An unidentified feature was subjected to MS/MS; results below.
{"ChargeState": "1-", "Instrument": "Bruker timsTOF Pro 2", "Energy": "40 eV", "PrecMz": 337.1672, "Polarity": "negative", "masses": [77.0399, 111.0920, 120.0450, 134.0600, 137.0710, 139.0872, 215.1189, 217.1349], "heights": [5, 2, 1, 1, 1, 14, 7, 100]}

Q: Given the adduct [M-H]-, what is the neutral mass? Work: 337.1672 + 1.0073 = 338.1745 Da.
Elemental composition C19H22N4O2 (+0.6 ppm, RDBE 11), picked from 37 formulas within 10 ppm.
The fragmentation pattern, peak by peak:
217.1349 C13H17N2O-, loss of C6H4N2O
215.1189 C13H15N2O-, loss of C6H6N2O
139.0872 C7H11N2O-, loss of C12H10N2O
77.0399 C6H5-, loss of C13H16N4O2
Putative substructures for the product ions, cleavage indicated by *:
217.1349 *N1CCCCC1CNC(=O)c1ccccc1
215.1189 *N1CCCCC1CNC(=O)c1ccccc1
77.0399 *c1ccccc1
Conclusion: 2-[(phenylformamido)methyl]-N-(pyridin-3-yl)piperidine-1-carboxamide, C19H22N4O2, C(=O)(Nc1cccnc1)N1CCCCC1CNC(=O)c1ccccc1.
